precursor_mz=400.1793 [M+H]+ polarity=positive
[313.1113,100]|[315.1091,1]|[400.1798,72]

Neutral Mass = 399.1714
Formula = C22H26ClN3O2
Fragments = 313.1113 C18H18ClN2O+
Neutral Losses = C4H9NO (morpholine) to 313.1113
Groups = amide, tertiary amine, benzene ring, pyridine, piperidine, morpholine, aryl chloride
Smiles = O=C(c1cc(-c2ccccn2)ccc1Cl)N1CCCCC1CN1CCOCC1
Name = 4-({1-[2-chloro-5-(pyridin-2-yl)benzoyl]piperidin-2-yl}methyl)morpholine
Instrument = Bruker timsTOF Pro 2
Collision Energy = 20 eV
Ccs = 195.1
